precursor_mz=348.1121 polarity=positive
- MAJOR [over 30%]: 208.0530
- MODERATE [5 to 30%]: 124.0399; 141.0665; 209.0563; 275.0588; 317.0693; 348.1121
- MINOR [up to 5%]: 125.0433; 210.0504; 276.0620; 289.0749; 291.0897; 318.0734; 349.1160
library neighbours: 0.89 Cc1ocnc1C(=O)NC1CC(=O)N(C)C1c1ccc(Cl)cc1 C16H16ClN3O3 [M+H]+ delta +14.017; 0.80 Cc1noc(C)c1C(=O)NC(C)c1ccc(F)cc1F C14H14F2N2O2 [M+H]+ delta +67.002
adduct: [M+H]+
formula: C17H18ClN3O3
smiles: Cc1nc(C(=O)NC2CC(=O)N(C)C2c2ccc(Cl)cc2)c(C)o1
name: N-[2-(4-chlorophenyl)-1-methyl-5-oxopyrrolidin-3-yl]-2,5-dimethyl-1,3-oxazole-4-carboxamide
instrument: Bruker timsTOF Pro 2
collision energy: 20 eV
ccs: 188.0
